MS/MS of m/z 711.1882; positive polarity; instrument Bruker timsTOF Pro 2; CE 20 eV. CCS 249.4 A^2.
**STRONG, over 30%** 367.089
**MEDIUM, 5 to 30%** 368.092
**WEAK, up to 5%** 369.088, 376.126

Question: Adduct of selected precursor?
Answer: [2M+Na]+
Question: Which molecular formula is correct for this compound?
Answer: C18H17FN2O2S
